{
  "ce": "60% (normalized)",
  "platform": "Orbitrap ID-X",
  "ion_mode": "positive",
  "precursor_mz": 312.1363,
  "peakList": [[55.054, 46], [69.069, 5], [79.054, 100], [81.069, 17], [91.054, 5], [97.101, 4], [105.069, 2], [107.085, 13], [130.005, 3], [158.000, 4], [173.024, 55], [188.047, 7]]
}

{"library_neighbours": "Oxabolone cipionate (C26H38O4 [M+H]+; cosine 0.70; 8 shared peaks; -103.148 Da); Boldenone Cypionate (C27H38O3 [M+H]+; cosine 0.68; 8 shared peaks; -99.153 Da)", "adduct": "[M+H]+", "formula": "C16H22ClNO3", "fragments": "173.024 C10H5O3+, 79.054 C6H7+, 55.054 C4H7+", "groups": "amide, methoxy, benzene ring, aryl chloride", "smiles": "COc1cc(NC(=O)CCC2CCCC2)c(OC)cc1Cl"}
